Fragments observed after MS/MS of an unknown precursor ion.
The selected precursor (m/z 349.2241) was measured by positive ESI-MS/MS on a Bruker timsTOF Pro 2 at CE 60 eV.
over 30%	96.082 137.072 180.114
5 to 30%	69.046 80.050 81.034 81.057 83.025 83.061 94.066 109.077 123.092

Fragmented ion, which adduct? [M+H]+
Q: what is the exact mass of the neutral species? 348.2161
What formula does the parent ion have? C18H29N4O3+
Note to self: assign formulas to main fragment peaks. 180.114 C9H14N3O+, 137.072 C7H9N2O+, 109.077 C6H9N2+, 96.082 C6H10N+, 94.066 C6H8N+, 83.061 C4H7N2+, 83.025 C3H3N2O+, 69.046 C3H5N2+
Formula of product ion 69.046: C3H5N2+
What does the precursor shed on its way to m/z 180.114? C9H15NO2
Candidate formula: C18H28N4O3
Double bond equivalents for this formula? 7
Structural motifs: amide, tertiary amine, piperidine, morpholine
Tentative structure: Cc1noc(C2CCN(CC(=O)N3CCOC4CCCCC43)CC2)n1
